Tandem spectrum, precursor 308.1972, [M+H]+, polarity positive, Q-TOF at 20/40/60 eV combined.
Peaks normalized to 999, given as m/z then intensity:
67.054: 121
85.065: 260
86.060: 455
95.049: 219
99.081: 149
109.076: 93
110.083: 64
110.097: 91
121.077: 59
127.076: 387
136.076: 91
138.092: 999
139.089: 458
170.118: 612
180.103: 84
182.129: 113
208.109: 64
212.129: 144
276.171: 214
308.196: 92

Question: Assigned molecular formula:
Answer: C16H25N3O3
Question: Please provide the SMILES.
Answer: COCC1(CC(=O)N2CCOCC2c2c(C)n[nH]c2C)CC1
